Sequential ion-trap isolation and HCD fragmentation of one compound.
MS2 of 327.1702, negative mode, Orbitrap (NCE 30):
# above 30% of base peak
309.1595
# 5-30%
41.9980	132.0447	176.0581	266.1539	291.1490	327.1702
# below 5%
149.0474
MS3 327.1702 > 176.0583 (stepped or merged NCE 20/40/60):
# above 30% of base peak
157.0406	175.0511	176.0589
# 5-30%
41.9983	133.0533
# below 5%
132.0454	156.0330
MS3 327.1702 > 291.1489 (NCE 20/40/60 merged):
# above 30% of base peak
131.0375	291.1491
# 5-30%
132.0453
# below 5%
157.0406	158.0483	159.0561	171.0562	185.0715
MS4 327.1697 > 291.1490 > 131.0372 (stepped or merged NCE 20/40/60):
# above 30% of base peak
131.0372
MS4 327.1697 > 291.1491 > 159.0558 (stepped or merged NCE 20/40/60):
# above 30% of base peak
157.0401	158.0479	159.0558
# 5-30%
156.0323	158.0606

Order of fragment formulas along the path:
C19H23N2O3- -(C10H15O)-> C9H8N2O2-
C19H23N2O3- -(H4O2)-> C19H19N2O- -(C11H14N)-> C8H5NO-
C19H23N2O3- -(H4O2)-> C19H19N2O- -(C10H12)-> C9H7N2O-
Adduct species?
[M-H]-
Determine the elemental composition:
C19H24N2O3
Ontology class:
Benzoic acids and derivatives
Elucidated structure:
O=C(N)c1cc(C(O)CNC(C)CCc2ccccc2)ccc1O
Best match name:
labetalol
